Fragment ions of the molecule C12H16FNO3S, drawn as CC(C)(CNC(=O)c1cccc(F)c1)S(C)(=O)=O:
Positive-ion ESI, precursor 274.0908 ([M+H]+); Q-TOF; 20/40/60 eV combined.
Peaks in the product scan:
(74.016 4.2), (75.024 6.6), (95.030 59.5), (123.025 100.0), (194.098 54.0), (274.091 9.4)
CCS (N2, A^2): 157.2
